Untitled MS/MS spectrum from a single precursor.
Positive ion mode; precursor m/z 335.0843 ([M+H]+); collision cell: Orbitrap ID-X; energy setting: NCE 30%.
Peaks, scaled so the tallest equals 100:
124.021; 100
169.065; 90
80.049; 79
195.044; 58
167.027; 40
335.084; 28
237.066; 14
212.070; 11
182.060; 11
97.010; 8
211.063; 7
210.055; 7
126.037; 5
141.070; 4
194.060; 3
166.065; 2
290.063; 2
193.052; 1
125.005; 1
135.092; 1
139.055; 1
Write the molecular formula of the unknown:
C19H14N2O2S
Elucidated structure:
Cc1ccsc1C=NNC(=O)c1cc2c(ccc3ccccc32)o1
Compound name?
N'-[(3-methyl-2-thienyl)methylene]naphtho[2,1-b]furan-2-carbohydrazide
